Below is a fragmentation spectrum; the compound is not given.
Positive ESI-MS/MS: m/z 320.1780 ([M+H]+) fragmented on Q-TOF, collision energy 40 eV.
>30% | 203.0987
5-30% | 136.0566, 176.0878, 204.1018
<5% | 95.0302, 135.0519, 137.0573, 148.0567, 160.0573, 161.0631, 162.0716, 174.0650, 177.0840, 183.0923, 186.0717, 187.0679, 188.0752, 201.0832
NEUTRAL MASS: 319.1696
PRECURSOR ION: C17H23FN3O2+
FRAGMENTS: 203.0987 C12H12FN2+; 188.0752 C11H9FN2+; 187.0679 C11H8FN2+; 177.0840 C10H10FN2+
FORMULA: C17H22FN3O2
RDBE: 8
GROUPS: amide; benzene ring; pyrazole; aryl fluoride
SMILES: Cc1c(C(C)NC(=O)COC(C)C)cnn1-c1ccc(F)cc1
